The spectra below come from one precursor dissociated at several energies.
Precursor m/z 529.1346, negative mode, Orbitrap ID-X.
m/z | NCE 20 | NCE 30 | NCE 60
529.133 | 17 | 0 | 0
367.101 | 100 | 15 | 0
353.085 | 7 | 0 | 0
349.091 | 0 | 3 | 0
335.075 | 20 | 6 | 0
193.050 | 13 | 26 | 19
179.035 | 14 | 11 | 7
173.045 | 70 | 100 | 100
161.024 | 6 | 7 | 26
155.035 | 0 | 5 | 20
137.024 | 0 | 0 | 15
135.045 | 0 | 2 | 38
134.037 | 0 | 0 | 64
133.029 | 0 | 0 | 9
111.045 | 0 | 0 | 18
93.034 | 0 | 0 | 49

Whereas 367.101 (C17H19O9-) is the most intense fragment under gentle conditions, 173.045 (C7H9O5-) prevails under harsh ones.
1. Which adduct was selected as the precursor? [M-H]-
2. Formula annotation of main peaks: 367.101 C17H19O9-; 335.075 C16H15O8-; 193.050 C10H9O4-; 179.035 C9H7O4-; 173.045 C7H9O5-; 161.024 C9H5O3-; 155.035 C7H7O4-; 137.024 C7H5O3-
3. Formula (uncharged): C26H26O12
4. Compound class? Organooxygen compounds / Alcohols and polyols
5. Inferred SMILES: COc1ccc(C=CC(=O)OC2C(O)CC(O)(C(=O)O)CC2OC(=O)C=Cc2ccc(O)c(O)c2)cc1O
